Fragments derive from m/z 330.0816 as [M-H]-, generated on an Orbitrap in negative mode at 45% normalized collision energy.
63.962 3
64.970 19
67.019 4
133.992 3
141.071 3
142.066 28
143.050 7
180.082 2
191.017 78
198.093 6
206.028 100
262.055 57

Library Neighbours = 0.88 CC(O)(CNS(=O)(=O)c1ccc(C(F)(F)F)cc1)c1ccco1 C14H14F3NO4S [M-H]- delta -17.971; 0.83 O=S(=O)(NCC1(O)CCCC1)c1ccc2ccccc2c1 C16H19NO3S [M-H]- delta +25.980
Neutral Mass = 331.0878
Candidate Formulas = C16H15FN3O2P (+0.9 ppm), C17H17NO4S (+3.2 ppm), C12H15ClF5N3 (+4.3 ppm); 31 CHNOPSFCl formulas within 5 ppm
Formula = C17H17NO4S
Fragments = 262.055 C13H12NO3S-, 206.028 C10H8NO2S-, 191.017 C10H7O2S-, 67.019 C4H3O-, 64.970 HO2S-, 63.962 O2S-
Smiles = CC(O)(CNS(=O)(=O)c1cccc2ccccc12)c1ccco1
